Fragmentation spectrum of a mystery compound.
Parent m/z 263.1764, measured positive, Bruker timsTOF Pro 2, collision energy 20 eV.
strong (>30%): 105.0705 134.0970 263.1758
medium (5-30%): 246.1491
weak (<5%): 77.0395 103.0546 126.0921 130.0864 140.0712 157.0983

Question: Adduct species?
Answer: [M+H]+
Question: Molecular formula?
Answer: C15H22N2O2
Question: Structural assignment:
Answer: Cc1ccccc1CNCC1(C(N)=O)CCOCC1
